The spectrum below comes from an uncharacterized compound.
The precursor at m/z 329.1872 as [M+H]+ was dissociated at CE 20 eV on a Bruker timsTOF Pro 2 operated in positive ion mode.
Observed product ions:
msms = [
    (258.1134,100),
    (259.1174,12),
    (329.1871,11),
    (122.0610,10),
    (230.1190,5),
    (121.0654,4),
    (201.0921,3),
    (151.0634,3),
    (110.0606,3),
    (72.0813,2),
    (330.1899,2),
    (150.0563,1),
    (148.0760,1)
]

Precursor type [M+H]+; M(neutral) = 329.1872 - 1.0073 = 328.1799 Da.
Searched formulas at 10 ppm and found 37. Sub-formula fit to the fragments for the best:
C10H26FN6O3P +3.4 ppm, 84%
C19H24N2O3 +3.8 ppm, 91%
C9H22F2N8O3 +5.0 ppm, 78%
C14H25ClN6O +6.4 ppm, 89%
C13H25N6O2P +6.9 ppm, 88%
Fragment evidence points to C19H24N2O3; deviation +3.8 ppm, 9 rings plus double bonds.
Consistent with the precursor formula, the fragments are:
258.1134 C15H16NO3+, loss of pyrrolidine (C4H9N)
230.1190 C14H16NO2+, loss of C5H9NO
122.0610 C7H8NO+, loss of C12H17NO2
121.0654 C8H9O+, loss of C11H16N2O2
This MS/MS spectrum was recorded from Cc1ccc(OCC(=O)NCC(c2ccco2)N2CCCC2)cc1, which has the formula C19H24N2O3.
